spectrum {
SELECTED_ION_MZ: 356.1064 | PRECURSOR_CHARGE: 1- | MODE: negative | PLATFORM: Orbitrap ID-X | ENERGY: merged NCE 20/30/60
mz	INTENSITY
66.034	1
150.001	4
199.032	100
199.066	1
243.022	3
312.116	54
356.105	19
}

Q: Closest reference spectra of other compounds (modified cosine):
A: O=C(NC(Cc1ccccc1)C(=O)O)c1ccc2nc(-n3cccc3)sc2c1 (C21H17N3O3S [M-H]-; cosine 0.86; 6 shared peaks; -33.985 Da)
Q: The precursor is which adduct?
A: [M-H]-
Q: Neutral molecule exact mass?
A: 357.1147
Q: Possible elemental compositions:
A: C14H23F3NO2PS (-0.7 ppm), C18H19N3O3S (-2.9 ppm), C11H19N9OS2 (-4.8 ppm); 44 CHNOPSFCl formulas within 5 ppm
Q: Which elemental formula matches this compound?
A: C18H19N3O3S
Q: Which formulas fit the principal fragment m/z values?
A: 312.116 C17H18N3OS-; 199.032 C11H7N2S-
Q: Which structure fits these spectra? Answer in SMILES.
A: CCC(C)C(NC(=O)c1ccc2nc(-n3cccc3)sc2c1)C(=O)O
